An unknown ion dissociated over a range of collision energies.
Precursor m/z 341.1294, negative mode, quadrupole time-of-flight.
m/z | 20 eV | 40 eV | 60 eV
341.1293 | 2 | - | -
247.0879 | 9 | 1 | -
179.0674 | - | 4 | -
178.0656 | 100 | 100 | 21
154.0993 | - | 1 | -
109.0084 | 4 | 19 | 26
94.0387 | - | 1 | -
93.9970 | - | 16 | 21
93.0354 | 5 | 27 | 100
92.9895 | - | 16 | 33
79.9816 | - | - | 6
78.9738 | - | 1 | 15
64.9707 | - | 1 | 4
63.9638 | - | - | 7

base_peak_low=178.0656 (C5H12N3O2S-); base_peak_high=93.0354 (C6H5O-)
Ion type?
[M-H]-
Assigned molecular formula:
C14H22N4O4S
Predicted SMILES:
CNS(=O)(=O)N1CCN(C(=O)NCCOc2ccccc2)CC1
